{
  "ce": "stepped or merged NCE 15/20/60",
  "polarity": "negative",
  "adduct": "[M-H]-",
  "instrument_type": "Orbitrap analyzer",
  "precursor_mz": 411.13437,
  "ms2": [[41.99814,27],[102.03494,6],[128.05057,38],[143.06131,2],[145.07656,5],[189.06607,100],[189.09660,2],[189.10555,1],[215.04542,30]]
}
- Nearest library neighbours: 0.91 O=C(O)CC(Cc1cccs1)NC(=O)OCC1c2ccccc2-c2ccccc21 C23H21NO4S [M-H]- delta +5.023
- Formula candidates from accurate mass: C25H20N2O4 (-1.6 ppm), C12H27F3N4O4S2 (-2.3 ppm), C9H24Cl2F2N10O2 (-3.0 ppm), C16H28O10S (+3.2 ppm); 88 CHNOPSFCl formulas within 5 ppm
- What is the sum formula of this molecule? C25H20N2O4
- Fragment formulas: 215.04542 C11H7N2O3-, 189.06607 C10H9N2O2-, 145.07656 C9H9N2-, 128.05057 C9H6N-, 102.03494 C7H4N-, 41.99814 CNO-
- For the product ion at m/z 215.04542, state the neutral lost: C14H12O
- Which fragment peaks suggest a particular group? 41.99814 = cyanate
- Which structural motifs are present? carboxylic acid, nitrile, carbamate, benzene ring
- Proposed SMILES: N#Cc1ccc(C(CC(=O)O)NC(=O)OCC2c3ccccc3-c3ccccc32)cc1
